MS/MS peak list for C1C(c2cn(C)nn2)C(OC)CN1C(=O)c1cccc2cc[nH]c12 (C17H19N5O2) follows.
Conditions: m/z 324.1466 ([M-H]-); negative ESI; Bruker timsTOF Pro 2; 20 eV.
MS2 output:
**Dominant (30-100%)** 292.1211 [C16H14N5O-] / 324.1452 [C17H18N5O2-] / 265.1233
**Intermediate (5-30%)** 122.0816 / 292.1105 / 264.1362 / 264.1159
